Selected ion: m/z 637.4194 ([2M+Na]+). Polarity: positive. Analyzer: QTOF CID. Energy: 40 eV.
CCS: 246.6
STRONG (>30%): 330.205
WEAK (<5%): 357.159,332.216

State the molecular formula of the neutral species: C18H29NO3.
